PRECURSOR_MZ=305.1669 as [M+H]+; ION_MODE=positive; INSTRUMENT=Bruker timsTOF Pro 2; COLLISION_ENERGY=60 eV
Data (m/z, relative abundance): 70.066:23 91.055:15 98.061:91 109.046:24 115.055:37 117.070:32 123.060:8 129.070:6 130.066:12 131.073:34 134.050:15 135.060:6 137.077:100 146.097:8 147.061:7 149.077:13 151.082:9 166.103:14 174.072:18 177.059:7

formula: C17H21FN2O2
smiles: Cc1cc(F)cc2c1CN(C(=O)CC1CCCC(=O)N1)CC2
